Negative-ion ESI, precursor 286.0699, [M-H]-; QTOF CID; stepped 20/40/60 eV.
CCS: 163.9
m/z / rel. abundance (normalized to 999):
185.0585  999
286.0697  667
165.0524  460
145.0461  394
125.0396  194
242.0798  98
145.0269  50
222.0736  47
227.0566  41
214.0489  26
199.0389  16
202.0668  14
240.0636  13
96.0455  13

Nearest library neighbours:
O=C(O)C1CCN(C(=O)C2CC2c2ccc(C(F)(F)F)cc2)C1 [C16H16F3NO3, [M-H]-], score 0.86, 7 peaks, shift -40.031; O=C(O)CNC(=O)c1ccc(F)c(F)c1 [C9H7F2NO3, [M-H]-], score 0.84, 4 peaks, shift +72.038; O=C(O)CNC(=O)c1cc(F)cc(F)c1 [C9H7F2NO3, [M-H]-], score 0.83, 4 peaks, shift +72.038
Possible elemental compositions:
C13H12F3NO3 (+0.9 ppm), C9H11F2N7S (+2.5 ppm), C10H14ClN5O3 (-4.7 ppm), C11H12ClF2N5 (+7.8 ppm); 38 CHNOPSFCl formulas within 10 ppm
What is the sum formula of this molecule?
C13H12F3NO3
Exercise: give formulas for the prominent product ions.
242.0798 C12H11F3NO-; 227.0566 C11H8F3NO-; 222.0736 C12H10F2NO-; 185.0585 C10H8F3-; 165.0524 C10H7F2-; 145.0269 C7H4F3-
SMILES:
CN1C(=O)CC(C(=O)O)C1c1ccc(C(F)(F)F)cc1
